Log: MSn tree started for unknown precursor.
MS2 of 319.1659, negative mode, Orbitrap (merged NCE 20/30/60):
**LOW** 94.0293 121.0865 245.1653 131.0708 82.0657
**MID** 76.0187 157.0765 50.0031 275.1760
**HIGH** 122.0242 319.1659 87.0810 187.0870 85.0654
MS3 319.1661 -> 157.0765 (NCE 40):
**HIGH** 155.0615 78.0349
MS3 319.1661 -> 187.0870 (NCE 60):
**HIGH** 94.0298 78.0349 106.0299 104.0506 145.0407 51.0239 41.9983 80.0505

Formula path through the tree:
C17H23N2O4- -(C7H14O4)-> C10H9N2-
C17H23N2O4- -(C6H12O3)-> C11H11N2O-
Anyone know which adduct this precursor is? [M-H]-
Formula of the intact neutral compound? C17H24N2O4
Connectivity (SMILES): O=C(O)c1ccc(C(=O)N2CCC(OCCC(C)C)CC2)nc1
